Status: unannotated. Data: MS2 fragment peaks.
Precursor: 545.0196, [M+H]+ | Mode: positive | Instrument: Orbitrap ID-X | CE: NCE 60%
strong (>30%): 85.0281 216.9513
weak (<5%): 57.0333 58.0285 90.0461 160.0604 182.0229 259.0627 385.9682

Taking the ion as [M+H]+, the neutral mass is 545.0196 - 1.0073 = 544.0123 Da.
Allowing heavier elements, C18H18ClIN6O4 fits at +0.1 ppm (RDBE 12).
Can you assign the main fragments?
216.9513 C7H6I+, loss of C11H13ClN6O4
90.0461 C7H6+, loss of C11H13ClIN6O4
85.0281 C4H5O2+, loss of C14H14ClIN6O2
58.0285 C2H4NO+, loss of C16H15ClIN5O3
Which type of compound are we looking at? Purine nucleosides
What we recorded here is 2-Cl-IB-Meca, with formula C18H18ClIN6O4 and SMILES CNC(=O)C1OC(n2cnc3c(NCc4cccc(I)c4)nc(Cl)nc32)C(O)C1O.
